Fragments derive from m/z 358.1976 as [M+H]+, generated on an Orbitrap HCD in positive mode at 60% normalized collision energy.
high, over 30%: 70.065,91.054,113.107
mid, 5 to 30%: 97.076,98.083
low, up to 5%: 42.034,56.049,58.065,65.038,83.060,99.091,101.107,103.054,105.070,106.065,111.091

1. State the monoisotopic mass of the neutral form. 357.1913
2. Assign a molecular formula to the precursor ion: C17H24N7O2+
3. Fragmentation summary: 113.107 C6H13N2+; 98.083 C5H10N2+; 97.076 C5H9N2+; 91.054 C7H7+; 70.065 C4H8N+
4. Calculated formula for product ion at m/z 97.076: C5H9N2+
5. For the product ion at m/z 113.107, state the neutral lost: C11H11N5O2
6. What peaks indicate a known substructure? 91.054 = benzyl/tropylium
7. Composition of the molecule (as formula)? C17H23N7O2
8. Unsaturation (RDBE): 10
9. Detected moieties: amide; tertiary amine; benzene ring; piperazine
10. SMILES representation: CN1CCN(CC(=O)Nc2c(C(N)=O)nnn2Cc2ccccc2)CC1
